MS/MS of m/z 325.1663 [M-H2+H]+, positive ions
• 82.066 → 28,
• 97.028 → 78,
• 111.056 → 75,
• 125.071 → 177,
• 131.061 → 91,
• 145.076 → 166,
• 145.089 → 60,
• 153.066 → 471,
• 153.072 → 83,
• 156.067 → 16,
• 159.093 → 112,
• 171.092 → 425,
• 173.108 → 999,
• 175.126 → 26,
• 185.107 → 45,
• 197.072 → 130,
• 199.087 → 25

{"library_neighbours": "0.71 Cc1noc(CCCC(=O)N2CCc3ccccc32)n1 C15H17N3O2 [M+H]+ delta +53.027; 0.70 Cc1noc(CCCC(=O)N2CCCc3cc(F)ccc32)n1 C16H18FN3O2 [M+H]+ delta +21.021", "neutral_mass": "326.1743", "formula": "C18H22N4O2", "fragments": "173.108 C11H13N2+; 171.092 C11H11N2+; 159.093 C10H11N2+; 153.066 C7H9N2O2+; 145.076 C9H9N2+; 131.061 C8H7N2+; 125.071 C6H9N2O+; 111.056 C5H7N2O+", "smiles": "Cc1noc(CCCC(=O)N2CCN(C3CC3)c3ccccc32)n1", "instrument": "Bruker timsTOF Pro 2", "collision_energy": "40 eV", "ccs": "167.6"}
